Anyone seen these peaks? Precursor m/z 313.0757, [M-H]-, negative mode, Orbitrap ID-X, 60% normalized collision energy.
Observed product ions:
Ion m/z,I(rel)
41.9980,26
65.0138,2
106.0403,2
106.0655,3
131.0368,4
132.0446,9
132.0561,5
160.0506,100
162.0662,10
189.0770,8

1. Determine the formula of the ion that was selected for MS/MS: C15H13N4O2S-
2. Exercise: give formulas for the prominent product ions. 162.0662 C8H8N3O-, 160.0506 C8H6N3O-, 41.9980 CNO-
3. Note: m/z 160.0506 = C8H6N3O-
4. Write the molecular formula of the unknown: C15H14N4O2S
5. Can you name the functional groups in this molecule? amide, thiophene, pyrazole, pyrimidine
6. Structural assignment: c1c[nH]n2c(=O)c3c(nc12)CCN(C(=O)Cc1cccs1)C3
